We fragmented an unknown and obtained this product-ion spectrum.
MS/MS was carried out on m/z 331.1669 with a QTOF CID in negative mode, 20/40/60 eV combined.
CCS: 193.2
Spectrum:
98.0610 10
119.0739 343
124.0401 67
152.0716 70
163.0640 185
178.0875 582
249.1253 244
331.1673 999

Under [M-H]-, neutral M equals 331.1669 + 1.0073 = 332.1742 Da.
10 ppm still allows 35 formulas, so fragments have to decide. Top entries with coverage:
C11H24N8O2S -0.4 ppm, 100%
C18H24N2O4 +1.7 ppm, 100%
C15H25FN2O5 -1.7 ppm, 100%
C13H25ClN6O2 +4.3 ppm, 100%
C12H25N6O3P +4.8 ppm, 100%
Fragment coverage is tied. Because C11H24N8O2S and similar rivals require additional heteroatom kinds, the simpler C18H24N2O4 is chosen (+1.7 ppm; RDBE 8).
How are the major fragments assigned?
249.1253 C13H17N2O3-, loss of C5H6O
178.0875 C10H12NO2-, loss of C8H11NO2
163.0640 C9H9NO2-, loss of C9H14NO2
152.0716 C8H10NO2-, loss of C10H13NO2
119.0739 C8H9N-, loss of C10H14NO4
Structural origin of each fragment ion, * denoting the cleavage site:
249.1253 *NC(C)C(=O)Nc1cc(C)c(C)c(C(=O)OC)c1
178.0875 *Nc1cc(C)c(C)c(C(=O)OC)c1
152.0716 *C(=O)C(C)NC(=O)C1CCC1
119.0739 *Nc1cc(*)c(C)c(C)c1
The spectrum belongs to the C18H24N2O4 compound COC(=O)c1cc(NC(=O)C(C)NC(=O)C2CCC2)cc(C)c1C.
